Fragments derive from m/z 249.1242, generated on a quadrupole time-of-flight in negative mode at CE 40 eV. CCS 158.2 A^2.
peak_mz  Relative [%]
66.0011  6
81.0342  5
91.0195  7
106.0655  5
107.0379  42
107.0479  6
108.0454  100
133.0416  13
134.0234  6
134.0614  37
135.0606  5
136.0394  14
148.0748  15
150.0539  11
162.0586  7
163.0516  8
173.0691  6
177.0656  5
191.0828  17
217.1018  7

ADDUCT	[M-H]-
PRECURSOR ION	C13H17N2O3-
FORMULA	C13H18N2O3
RDBE	6
SMILES	COCCN(C(=O)c1ccc(C)[nH]c1=O)C1CC1
